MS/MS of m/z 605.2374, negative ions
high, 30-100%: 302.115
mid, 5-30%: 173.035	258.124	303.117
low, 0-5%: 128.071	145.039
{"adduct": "[2M-H]-", "formula": "C15H17N3O4", "fragments": "302.115 C15H16N3O4-, 258.124 C14H16N3O2-, 173.035 C9H5N2O2-", "smiles": "O=C(O)C1CCCN(C(=O)Cn2c(=O)[nH]c3ccccc32)C1", "instrument": "Bruker timsTOF Pro 2", "collision_energy": "40 eV", "ccs": "282.5"}
